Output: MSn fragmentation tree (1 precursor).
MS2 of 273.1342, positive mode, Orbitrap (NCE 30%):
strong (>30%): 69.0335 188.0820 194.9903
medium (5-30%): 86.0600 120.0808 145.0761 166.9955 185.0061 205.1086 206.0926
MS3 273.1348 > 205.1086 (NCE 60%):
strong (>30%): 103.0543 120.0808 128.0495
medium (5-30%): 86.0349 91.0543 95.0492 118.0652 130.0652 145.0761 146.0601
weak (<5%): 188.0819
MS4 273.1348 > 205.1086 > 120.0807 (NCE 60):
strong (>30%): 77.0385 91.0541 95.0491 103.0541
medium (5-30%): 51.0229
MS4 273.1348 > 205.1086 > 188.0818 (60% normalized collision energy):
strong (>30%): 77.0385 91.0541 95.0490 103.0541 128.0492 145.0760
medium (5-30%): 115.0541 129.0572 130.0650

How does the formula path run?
C14H17N4O2+ -(C4H4O)-> C10H13N4O+ -(C2H3N3O)-> C8H10N+
C14H17N4O2+ -(C4H4O)-> C10H13N4O+ -(H3N)-> C10H10N3O+
1. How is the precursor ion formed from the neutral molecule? [M+H]+
2. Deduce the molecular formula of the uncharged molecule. C14H16N4O2
3. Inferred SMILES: O=C(NC(Cc1ccccc1)c1n[nH]c(=O)[nH]1)C1CC1
